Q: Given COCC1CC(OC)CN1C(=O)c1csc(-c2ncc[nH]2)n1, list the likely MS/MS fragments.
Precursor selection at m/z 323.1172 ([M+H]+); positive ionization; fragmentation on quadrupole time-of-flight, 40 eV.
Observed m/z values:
97.065 [2%] [C6H9O+]; 106.040 [25%]; 150.013 [18%] [C6H4N3S+]; 178.008 [100%] [C7H4N3OS+]; 180.004 [6%]; 291.091 [6%] [C13H15N4O2S+]
